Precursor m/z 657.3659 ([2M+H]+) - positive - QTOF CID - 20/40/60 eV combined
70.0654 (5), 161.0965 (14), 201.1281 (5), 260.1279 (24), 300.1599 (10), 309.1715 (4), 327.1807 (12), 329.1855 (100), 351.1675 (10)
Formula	C19H24N2O3
Fragments	329.1855 C19H25N2O3+, 300.1599 C18H22NO3+, 260.1279 C15H18NO3+, 161.0965 C11H13O+, 70.0654 C4H8N+
Diagnostic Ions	70.0654 = pyrrolinium (proline/pyrrolidine immonium)
Rdbe	9
Smiles	COc1cccc(C2CCCN2C(=O)C2CC(=O)N(C3CC3)C2)c1
